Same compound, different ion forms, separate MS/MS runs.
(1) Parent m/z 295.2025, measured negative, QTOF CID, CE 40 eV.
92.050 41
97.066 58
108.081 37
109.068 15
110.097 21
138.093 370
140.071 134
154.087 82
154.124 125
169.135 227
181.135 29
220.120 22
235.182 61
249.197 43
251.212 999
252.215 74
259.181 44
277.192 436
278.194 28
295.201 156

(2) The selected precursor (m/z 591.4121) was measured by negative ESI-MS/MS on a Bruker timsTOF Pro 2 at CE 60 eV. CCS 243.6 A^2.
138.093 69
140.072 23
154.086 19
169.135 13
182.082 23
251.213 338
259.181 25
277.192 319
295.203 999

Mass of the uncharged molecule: 296.2098 from 295.2025 as [M-H]-; 296.2097 from 591.4121 as [2M-H]-.
1. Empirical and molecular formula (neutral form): C16H28N2O3
2. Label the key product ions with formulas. from the [2M-H]- precursor, 295.203 C16H27N2O3-, 277.192 C16H25N2O2-, 251.213 C15H27N2O-, 138.093 C8H12NO-
3. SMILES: C1CCC(C(=O)O)N(CC(=O)NCC2CCCCC2)C1C
